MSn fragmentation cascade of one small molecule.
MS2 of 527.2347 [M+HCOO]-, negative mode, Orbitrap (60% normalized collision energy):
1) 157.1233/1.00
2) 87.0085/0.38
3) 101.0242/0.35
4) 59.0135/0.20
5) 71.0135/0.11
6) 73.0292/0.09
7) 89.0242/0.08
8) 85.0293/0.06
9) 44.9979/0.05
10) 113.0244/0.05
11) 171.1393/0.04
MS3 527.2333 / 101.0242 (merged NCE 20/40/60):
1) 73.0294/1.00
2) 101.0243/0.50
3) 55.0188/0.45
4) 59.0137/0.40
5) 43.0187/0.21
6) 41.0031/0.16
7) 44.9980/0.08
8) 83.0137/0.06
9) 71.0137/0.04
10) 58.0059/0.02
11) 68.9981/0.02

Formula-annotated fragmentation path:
C22H39O14-, minus C18H34O11 gives C4H5O3-
Formula	C21H38O12
Class	Lipids and lipid-like molecules / Saccharolipids
Smiles	CC(C)CCCCCC(=O)OCC1OC(OC2OC(CO)C(O)C(O)C2O)C(O)C(O)C1O
